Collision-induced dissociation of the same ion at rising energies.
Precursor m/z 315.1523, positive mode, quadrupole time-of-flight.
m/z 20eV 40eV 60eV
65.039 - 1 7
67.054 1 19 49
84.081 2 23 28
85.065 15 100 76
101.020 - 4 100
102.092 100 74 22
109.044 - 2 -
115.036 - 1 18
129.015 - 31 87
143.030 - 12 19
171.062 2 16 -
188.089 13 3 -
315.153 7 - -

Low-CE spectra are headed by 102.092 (C5H12NO+); high-CE spectra are headed by 101.020 (C5H3F2+).
Adduct: [M+H]+
Fragments: 188.089 C9H12F2NO+; 171.062 C9H9F2O+; 143.030 C7H5F2O+; 129.015 C6H3F2O+; 115.036 C6H5F2+; 102.092 C5H12NO+; 101.020 C5H3F2+; 85.065 C5H9O+
Formula: C15H20F2N2O3
Smiles: CC(COc1ccc(F)cc1F)NC(=O)NCC1CCCO1
Name: 1-[1-(2,4-difluorophenoxy)propan-2-yl]-3-[(oxolan-2-yl)methyl]urea
